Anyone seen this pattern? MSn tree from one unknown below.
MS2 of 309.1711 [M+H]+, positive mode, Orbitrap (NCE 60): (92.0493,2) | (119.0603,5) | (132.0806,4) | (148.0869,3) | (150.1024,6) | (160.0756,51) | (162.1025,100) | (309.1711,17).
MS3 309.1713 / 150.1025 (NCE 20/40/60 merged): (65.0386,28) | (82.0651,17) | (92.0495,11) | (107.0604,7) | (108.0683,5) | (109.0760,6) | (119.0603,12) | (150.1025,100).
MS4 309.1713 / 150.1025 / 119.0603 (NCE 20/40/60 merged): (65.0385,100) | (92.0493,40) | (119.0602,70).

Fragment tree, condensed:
C18H21N4O+, minus C10H9NO gives C8H12N3+, minus CH5N gives C7H7N2+
1. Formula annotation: C18H20N4O
2. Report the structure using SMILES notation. O=c1cccc2n1CC1CC2CN(c2ncnc3c2CCC3)C1
